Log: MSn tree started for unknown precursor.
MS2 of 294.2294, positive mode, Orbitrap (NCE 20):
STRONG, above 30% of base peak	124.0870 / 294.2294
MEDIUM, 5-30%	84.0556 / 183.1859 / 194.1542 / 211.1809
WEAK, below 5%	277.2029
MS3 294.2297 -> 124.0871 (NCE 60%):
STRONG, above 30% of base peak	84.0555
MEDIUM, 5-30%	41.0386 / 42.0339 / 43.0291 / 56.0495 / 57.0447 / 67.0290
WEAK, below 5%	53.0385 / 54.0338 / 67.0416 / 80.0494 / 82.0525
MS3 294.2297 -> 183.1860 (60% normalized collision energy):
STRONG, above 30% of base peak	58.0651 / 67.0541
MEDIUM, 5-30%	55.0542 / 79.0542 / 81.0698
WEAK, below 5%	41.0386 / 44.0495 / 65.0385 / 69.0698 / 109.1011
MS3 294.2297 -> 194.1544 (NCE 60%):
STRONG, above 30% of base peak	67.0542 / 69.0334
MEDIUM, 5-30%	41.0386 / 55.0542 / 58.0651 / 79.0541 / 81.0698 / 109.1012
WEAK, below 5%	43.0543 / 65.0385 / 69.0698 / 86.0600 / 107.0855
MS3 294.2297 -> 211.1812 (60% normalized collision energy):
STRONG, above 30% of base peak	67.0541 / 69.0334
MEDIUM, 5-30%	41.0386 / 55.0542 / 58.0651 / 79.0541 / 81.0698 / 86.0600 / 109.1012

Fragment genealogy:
C15H28N5O+ -(C9H18N2O)-> C6H10N3+
C15H28N5O+ -(C4H5N3O)-> C11H23N2+
C15H28N5O+ -(C3H8N4)-> C12H20NO+
C15H28N5O+ -(C3H5N3)-> C12H23N2O+
ADDUCT: [M+H]+
FORMULA: C15H27N5O
SMILES: CC(C)(C(=O)NCC1CCC(CN)CC1)n1ccc(N)n1
